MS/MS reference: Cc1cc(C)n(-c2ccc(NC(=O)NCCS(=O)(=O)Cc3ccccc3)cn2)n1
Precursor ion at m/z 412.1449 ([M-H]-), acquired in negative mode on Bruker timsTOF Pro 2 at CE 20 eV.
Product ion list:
s (above 30% of base peak) at m/z 155.017,187.099,224.039.
m (5-30%) at m/z 230.105.
